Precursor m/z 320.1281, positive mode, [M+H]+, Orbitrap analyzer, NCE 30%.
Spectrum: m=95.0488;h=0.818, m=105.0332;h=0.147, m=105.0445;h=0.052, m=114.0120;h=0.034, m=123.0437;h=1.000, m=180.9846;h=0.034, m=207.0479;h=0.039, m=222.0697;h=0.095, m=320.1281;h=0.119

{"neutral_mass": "319.1208", "precursor_ion": "C20H18NO3+", "fragments": "123.0437 C7H7O2+, 105.0332 C7H5O+, 95.0488 C6H7O+", "diagnostic_ions": "105.0332 = benzoyl", "formula": "C20H17NO3", "rdbe": "13", "groups": "amide; methoxy; benzene ring", "smiles": "COc1ccccc1Oc1ccc(NC(=O)c2ccccc2)cc1", "name": "N-[4-(2-methoxyphenoxy)phenyl]benzamide"}
